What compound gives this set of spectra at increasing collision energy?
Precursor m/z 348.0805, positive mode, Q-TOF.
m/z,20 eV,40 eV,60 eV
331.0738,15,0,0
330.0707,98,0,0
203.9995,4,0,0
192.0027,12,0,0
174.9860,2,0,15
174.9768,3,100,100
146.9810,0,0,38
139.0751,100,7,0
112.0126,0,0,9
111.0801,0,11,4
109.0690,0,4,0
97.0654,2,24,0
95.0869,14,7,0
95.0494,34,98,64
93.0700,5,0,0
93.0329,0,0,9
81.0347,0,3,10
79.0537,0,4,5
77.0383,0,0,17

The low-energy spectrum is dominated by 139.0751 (C8H11O2+), the high-energy spectrum by 174.9768 (C7H2ClF2O+).
Adduct	[M+H]+
Fragments	330.0707 C15H15ClF2NO3+; 192.0027 C7H5ClF2NO+; 174.9768 C7H2ClF2O+; 146.9810 C6H2ClF2+; 139.0751 C8H11O2+; 111.0801 C7H11O+; 97.0654 C6H9O+; 95.0869 C7H11+
Formula	C15H16ClF2NO4
Smiles	O=C(NCC(C(=O)O)C1CCOCC1)c1cc(F)c(F)cc1Cl
